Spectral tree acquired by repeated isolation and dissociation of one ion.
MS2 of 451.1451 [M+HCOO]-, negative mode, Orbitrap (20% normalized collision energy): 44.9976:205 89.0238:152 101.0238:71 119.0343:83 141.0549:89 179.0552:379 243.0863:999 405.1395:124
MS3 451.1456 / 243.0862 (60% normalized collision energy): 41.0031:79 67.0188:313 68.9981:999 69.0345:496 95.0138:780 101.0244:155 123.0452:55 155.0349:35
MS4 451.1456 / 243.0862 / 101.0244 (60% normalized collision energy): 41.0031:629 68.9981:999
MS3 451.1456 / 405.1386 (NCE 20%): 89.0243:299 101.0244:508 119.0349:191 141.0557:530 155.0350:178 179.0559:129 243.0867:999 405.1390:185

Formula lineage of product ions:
C18H27O13-, minus C7H12O7 gives C11H15O6-, minus C7H10O3 gives C4H5O3-
C18H27O13-, minus CH2O2 gives C17H25O11-
Give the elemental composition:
C17H26O11
Chemical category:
Organooxygen compounds / Carbohydrates and carbohydrate conjugates
Candidate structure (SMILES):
O1C=C(C(=O)OC)C2CC(O)OC(C)C2C1OC1OC(CO)C(O)C(O)C1O
Common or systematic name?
Morroniside
Reported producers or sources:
Lonicera tatarica, Lonicera japonica and 6 more
